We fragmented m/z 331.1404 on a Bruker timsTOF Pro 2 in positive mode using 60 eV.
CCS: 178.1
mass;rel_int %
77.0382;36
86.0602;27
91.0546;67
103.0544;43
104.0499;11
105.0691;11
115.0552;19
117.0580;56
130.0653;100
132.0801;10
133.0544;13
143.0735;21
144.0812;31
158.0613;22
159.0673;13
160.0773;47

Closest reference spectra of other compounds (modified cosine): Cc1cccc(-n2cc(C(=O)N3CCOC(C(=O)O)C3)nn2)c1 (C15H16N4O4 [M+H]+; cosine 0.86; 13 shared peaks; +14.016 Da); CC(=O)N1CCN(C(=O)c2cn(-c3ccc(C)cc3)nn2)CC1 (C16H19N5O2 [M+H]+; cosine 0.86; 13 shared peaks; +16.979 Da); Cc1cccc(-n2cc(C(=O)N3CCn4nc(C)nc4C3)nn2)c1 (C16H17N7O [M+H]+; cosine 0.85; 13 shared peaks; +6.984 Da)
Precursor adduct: [M+H]+
Molecular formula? C16H18N4O4
Q: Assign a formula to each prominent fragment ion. 159.0673 C8H7N4+; 91.0546 C7H7+; 86.0602 C4H8NO+; 77.0382 C6H5+
Substructure-indicative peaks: 77.0382 = phenyl
Structure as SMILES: Cc1cccc(-n2cc(C(=O)N3CCOCC3CC(=O)O)nn2)c1
